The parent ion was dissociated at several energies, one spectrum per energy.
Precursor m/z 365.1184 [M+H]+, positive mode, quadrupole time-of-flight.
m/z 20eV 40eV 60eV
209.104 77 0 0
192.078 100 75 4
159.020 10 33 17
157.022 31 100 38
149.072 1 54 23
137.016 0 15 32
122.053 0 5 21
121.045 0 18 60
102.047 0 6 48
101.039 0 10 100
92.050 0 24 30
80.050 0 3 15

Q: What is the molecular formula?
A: C17H18ClFN4O2
Q: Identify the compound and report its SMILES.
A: CC(NC(=O)N1CCc2c(ncn(C)c2=O)C1)c1ccc(F)cc1Cl
